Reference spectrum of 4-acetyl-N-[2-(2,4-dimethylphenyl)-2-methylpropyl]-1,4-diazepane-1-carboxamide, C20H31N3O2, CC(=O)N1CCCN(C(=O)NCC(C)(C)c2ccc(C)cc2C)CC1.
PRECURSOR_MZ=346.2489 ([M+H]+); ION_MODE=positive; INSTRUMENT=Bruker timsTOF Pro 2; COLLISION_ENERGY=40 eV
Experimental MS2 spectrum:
peak_mz | 72.044 | 84.081 | 99.092 | 100.076 | 101.108 | 119.086 | 126.092 | 127.087 | 133.065 | 133.101 | 143.118 | 161.133 | 169.098
INTENSITY | 5 | 12 | 4 | 100 | 60 | 32 | 11 | 85 | 4 | 3 | 62 | 2 | 9
assignment | C3H6NO+ | C5H10N+ | C5H11N2+ | C5H10NO+ | C5H13N2+ | - | C7H12NO+ | C6H11N2O+ | - | C10H13+ | C7H15N2O+ | C12H17+ | C8H13N2O2+
CCS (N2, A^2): 178.8
